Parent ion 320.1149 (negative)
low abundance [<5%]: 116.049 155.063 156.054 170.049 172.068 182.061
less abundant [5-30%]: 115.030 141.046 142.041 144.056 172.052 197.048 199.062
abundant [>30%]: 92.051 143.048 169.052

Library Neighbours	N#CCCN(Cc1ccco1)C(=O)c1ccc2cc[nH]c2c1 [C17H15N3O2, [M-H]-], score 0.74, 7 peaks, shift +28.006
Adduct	[M-H]-
Neutral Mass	321.1226
Candidate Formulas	C17H15N5O2 (-1.2 ppm), C12H15F4N5O (+2.8 ppm), C14H24FNO2S2 (-3.3 ppm), C17H20FNO2S (+7.2 ppm); 44 CHNOPSFCl formulas within 10 ppm
Formula	C17H15N5O2
Fragments	172.052 C9H6N3O-; 169.052 C9H5N4-; 144.056 C8H6N3-; 142.041 C8H4N3-; 92.051 C6H6N-
Groups	amide, benzene ring
Smiles	O=C(CNC(=O)c1cccc(-c2ncn[nH]2)c1)Nc1ccccc1
Instrument	Bruker timsTOF Pro 2
Collision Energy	60 eV
Ccs	175.7
